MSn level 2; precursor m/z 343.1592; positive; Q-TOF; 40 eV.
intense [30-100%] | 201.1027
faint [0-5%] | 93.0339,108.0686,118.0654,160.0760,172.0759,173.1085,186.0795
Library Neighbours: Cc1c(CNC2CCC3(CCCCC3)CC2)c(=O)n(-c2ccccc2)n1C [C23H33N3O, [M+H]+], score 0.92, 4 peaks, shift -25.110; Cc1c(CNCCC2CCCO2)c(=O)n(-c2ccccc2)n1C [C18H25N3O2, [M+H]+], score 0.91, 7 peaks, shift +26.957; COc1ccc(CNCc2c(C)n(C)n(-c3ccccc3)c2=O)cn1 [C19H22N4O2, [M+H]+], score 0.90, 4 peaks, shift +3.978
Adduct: [M+H]+
Neutral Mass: 342.1514
Formula: C18H22N4OS
Precursor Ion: C18H23N4OS+
Groups: tertiary amine, benzene ring, pyrazole, thiazole
Smiles: Cc1c(CN(C)CCc2nccs2)c(=O)n(-c2ccccc2)n1C
Name: 1,5-dimethyl-4-({methyl[2-(1,3-thiazol-2-yl)ethyl]amino}methyl)-2-phenyl-2,3-dihydro-1H-pyrazol-3-one
